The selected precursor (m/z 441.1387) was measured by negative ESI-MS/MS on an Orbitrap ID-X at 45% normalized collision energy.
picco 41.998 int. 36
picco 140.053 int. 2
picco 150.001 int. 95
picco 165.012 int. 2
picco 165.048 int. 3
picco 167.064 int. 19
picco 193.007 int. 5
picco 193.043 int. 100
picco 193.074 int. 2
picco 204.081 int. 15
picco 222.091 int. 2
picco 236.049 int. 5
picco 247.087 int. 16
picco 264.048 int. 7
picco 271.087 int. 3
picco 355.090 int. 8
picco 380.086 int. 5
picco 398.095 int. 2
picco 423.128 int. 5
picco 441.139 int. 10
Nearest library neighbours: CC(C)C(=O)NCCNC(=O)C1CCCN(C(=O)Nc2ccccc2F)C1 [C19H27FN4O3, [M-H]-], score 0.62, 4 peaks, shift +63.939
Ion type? [M-H]-
Based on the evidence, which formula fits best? C25H22N4O2S
Write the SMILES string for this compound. CN1CCc2c(sc(NC(=O)c3cc(-c4ccccc4)nc4ccccc34)c2C(N)=O)C1
